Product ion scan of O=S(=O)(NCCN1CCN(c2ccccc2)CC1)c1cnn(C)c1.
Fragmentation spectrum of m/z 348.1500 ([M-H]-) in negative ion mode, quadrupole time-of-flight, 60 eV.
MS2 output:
63.965(6) 64.970(15)[HO2S-] 65.014(2)[C3HN2-] 67.030(5)[C3H3N2-] 77.966(8)[NO2S-] 81.046(100)[C4H5N2-] 145.008(18)[C4H5N2O2S-]
